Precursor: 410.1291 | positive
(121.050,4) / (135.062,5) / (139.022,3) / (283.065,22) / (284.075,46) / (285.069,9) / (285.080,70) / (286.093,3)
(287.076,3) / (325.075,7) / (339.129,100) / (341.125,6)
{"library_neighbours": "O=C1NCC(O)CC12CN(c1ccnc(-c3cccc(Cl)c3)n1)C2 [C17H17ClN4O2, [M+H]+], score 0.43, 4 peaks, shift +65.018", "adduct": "[M+H-NH3]+", "formula": "C20H22N6O3S", "groups": "amide, imide, methoxy, urea, thioether, benzene ring, pyridine", "smiles": "COc1ccc(-n2c(SC(C(=O)NC(N)=O)C(C)C)nnc2-c2ccncc2)cc1", "instrument": "Bruker timsTOF Pro 2", "collision_energy": "40 eV", "ccs": "197.1"}
